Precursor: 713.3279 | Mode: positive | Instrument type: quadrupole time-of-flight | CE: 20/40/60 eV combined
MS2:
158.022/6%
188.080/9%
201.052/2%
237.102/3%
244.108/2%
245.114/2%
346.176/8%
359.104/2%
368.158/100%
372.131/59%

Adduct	[2M+Na]+
Formula	C18H23N3O4
Fragments	368.158 C18H23N3NaO4+; 188.080 C8H11N3NaO+
Smiles	COc1ccc(OC(C)C(=O)N2CCCC(c3nc(C)no3)C2)cc1
